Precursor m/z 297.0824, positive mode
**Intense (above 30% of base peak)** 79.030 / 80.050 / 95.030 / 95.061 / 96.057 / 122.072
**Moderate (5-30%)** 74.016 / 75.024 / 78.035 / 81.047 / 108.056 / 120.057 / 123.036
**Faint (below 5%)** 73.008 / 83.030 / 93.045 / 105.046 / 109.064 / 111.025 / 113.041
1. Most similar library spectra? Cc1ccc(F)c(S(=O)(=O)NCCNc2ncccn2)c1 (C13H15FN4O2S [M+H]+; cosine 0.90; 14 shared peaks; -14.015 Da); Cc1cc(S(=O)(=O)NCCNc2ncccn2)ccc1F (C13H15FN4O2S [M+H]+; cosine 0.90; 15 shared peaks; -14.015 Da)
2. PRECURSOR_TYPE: [M+H]+
3. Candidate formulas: C12H13FN4O2S (+2.7 ppm), C8H13FN4O7 (-5.8 ppm), C9H17N2O7P (-7.5 ppm); 50 CHNOPSFCl formulas within 10 ppm
4. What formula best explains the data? C12H13FN4O2S
5. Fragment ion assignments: 95.030 C6H4F+
6. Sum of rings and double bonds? 8
7. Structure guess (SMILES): O=S(=O)(NCCNc1ncccn1)c1ccccc1F
8. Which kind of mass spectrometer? Bruker timsTOF Pro 2
9. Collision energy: 60 eV
10. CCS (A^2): 158.4
